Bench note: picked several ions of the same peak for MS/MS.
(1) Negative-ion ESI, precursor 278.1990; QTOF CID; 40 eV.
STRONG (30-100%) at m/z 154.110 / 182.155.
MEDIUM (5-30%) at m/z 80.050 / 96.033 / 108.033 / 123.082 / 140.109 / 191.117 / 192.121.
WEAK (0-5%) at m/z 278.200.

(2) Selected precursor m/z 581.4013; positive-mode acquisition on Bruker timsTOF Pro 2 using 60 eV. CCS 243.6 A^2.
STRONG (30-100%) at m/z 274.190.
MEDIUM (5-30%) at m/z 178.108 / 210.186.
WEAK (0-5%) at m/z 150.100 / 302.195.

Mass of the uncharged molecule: 279.2063 from 278.1990 as [M-H]-; 279.2060 from 581.4013 as [2M+Na]+.
formula	C14H25N5O
fragments	from the [M-H]- precursor, 182.155 C11H20NO-, 154.110 C6H12N5-, 140.109 C8H14NO-, 123.082 C8H11O-, 108.033 C3H2N5-
smiles	CC(C)N(CCc1nn[nH]n1)C(=O)C1C(C)(C)C1(C)C
